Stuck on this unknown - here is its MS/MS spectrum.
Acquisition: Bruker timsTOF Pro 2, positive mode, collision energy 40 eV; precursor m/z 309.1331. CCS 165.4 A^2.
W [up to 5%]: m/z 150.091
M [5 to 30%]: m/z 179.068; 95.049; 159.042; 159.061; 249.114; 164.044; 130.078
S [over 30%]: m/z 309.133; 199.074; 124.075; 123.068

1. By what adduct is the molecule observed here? [M+H]+
2. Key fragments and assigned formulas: 199.074 C11H10F3+; 124.075 C5H8N4+; 123.068 C5H7N4+
3. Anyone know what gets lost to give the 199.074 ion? C4H6N4
4. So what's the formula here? C15H15F3N4
5. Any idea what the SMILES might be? c1cccc(C(F)(F)F)c1C1CCCN1c1cc(N)ncn1
